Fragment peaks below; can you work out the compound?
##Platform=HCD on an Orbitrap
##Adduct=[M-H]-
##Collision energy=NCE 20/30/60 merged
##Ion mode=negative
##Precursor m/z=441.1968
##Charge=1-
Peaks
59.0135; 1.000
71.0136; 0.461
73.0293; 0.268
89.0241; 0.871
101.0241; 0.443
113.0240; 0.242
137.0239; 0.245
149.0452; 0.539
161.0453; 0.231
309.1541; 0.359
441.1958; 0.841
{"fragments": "149.0452 C5H9O5-, 89.0241 C3H5O3-, 59.0135 C2H3O2-", "formula": "C18H34O12", "smiles": "CC(C)C(O)(CO)CCOC1OC(COC2OCC(O)(CO)C2O)C(O)C(O)C1O"}
